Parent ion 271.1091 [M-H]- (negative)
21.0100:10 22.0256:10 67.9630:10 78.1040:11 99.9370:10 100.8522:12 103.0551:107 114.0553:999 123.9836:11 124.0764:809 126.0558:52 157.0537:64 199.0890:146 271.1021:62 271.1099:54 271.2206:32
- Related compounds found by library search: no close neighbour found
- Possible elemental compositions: C15H16N2O3 (+1.0 ppm), C9H22Cl2N4O (-2.5 ppm), C12H20ClF3O (+3.3 ppm), C9H17N6O2P (+4.8 ppm); 28 CHNOPSFCl formulas within 10 ppm
- Candidate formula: C15H16N2O3
- Major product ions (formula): 199.0890 C12H11N2O-, 157.0537 C10H7NO-, 126.0558 C6H8NO2-, 114.0553 C5H8NO2-
- Best-matching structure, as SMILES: O=C(O)C1CCCN1Cc1cc(-c2ccccc2)no1
- MS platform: Bruker timsTOF Pro 2
- Which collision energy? 20/40/60 eV combined
- CCS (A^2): 178.6
